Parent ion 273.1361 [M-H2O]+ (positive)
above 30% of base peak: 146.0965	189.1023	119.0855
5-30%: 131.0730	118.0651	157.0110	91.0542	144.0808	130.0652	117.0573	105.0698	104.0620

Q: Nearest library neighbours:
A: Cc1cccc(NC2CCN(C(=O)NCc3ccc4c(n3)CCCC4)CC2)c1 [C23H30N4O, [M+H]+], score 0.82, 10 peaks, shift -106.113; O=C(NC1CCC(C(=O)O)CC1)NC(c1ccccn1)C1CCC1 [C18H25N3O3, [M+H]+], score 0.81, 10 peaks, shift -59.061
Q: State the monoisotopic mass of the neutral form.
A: 291.1471
Q: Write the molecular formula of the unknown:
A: C16H21NO4
Q: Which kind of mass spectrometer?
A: Orbitrap ID-X
Q: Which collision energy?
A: NCE 60
